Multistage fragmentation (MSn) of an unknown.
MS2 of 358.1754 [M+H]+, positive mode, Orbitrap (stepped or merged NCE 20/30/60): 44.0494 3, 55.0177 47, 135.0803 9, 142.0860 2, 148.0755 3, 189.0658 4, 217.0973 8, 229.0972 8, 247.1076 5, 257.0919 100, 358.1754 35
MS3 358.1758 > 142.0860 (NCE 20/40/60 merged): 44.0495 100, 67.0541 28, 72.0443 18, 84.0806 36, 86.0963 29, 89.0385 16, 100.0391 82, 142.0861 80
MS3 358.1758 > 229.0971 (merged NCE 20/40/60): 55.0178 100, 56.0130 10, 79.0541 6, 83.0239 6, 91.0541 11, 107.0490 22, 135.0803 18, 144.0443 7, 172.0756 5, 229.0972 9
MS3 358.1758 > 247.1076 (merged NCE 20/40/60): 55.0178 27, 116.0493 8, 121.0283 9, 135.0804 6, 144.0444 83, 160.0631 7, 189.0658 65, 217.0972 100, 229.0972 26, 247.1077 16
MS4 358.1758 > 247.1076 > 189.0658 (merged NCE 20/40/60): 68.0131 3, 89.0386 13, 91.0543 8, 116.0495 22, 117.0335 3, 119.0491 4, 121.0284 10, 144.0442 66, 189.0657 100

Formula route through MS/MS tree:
C19H24N3O4+ -(C12H12N2O2)-> C7H12NO2+
C19H24N3O4+ -(C6H11NO2)-> C13H13N2O2+
{"formula": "C19H23N3O4", "smiles": "CCOc1ccc(-c2cc(=O)n(CC(=O)NCC3CCCO3)cn2)cc1"}
